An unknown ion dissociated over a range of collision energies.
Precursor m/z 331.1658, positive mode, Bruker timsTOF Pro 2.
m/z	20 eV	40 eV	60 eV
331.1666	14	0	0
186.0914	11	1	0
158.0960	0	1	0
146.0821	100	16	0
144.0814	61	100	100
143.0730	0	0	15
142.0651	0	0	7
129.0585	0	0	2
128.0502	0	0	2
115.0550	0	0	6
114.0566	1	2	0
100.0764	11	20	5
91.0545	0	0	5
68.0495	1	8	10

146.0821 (C6H12NO3+) rules the low-energy spectrum, and 144.0814 (C10H10N+) rules the high-energy one.
- Which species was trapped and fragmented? [M+H]+
- Fragment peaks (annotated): 186.0914 C12H12NO+; 146.0821 C6H12NO3+; 144.0814 C10H10N+; 143.0730 C10H9N+; 100.0764 C5H10NO+; 68.0495 C4H6N+
- Proposed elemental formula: C18H22N2O4
- 2D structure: COC1CC(C(=O)O)N(C(=O)CCc2c[nH]c3c(C)cccc23)C1
- Compound: 4-methoxy-1-[3-(7-methyl-1H-indol-3-yl)propanoyl]pyrrolidine-2-carboxylic acid
